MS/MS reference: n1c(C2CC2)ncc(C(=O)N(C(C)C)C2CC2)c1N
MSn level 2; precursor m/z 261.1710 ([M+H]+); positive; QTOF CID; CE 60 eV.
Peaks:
mz = [68.013,80.050,94.040,95.024,107.061,108.068,134.072,135.080]
RelativeIntensity = [0.84,0.23,0.23,1.00,0.17,0.27,0.46,0.26]
assignment = ["","C5H6N+","C4H4N3+","","","","C7H8N3+",""]
CCS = 163.3
